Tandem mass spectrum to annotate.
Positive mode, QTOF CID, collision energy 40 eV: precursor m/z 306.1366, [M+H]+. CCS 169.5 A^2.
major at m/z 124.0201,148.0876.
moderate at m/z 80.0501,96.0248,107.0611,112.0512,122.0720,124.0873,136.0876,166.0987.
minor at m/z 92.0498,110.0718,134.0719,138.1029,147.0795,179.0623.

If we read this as [M+H]+, the neutral should be 306.1366 - 1.0073 = 305.1293 Da.
Mass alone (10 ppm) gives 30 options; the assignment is C14H16FN5O2, error +1.7 ppm, RDBE 9.
Assign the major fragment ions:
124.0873 C6H10N3+, loss of C8H7FN2O2
124.0201 C6H3FNO+, loss of C8H14N4O
96.0248 C5H3FN+, loss of C9H14N4O2
Substructure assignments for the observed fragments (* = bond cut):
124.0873 *CCC(*)c1nc(C)n[nH]1
124.0201 *C(=O)c1ccncc1F
96.0248 *c1ccncc1F
Conclusion: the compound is Cc1n[nH]c(C2CCC(CNC(=O)c3ccncc3F)O2)n1, formula C14H16FN5O2.
